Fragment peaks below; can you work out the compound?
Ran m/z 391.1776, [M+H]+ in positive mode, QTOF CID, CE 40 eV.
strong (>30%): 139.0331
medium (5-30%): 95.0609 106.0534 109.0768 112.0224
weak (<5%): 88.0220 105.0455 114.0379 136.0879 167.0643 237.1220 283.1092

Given [M+H]+, one obtains M = 391.1776 - 1.0073 = 390.1703 Da.
Accurate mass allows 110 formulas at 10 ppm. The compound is C17H25F3N4OS (+0.5 ppm, 6 rings plus double bonds).
Explaining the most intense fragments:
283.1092 C11H18F3N2OS+, loss of C6H8N2
237.1220 C10H16F3N2O+, loss of C7H10N2S
95.0609 C5H7N2+, loss of C12H19F3N2OS
88.0220 C3H6NS+, loss of C14H20F3N3O
Annotation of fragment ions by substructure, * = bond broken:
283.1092 *SCCN(*)CC(=O)NC1CCC(C(F)(F)F)CC1
237.1220 *CN(*)CC(=O)NC1CCC(C(F)(F)F)CC1
95.0609 *C(*)c1cnn(C)c1
Result: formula C17H25F3N4OS, SMILES Cn1cc(C2CSCCN2CC(=O)NC2CCC(C(F)(F)F)CC2)cn1
